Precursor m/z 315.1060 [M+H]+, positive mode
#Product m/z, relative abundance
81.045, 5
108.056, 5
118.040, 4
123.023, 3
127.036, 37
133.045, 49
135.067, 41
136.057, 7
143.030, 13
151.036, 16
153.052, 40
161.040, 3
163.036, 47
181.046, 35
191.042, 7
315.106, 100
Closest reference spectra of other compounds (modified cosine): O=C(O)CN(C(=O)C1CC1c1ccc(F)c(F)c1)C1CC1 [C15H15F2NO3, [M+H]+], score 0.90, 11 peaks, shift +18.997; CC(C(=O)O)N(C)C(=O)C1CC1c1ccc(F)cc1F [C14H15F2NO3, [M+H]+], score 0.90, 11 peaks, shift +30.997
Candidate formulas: C16H12F2N4O (+2.6 ppm), C16H15FN4S (-4.5 ppm), C19H11FN4 (+6.2 ppm), C14H22Cl2F2O (-9.1 ppm); 54 CHNOPSFCl formulas within 10 ppm
Neutral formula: C16H12F2N4O
What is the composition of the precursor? C16H13F2N4O+
What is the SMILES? c1cc(C2CC2c2nc(-c3ncncc3C)no2)c(F)cc1F
Which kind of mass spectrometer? Bruker timsTOF Pro 2
CE: 20/40/60 eV combined
CCS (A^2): 174.2
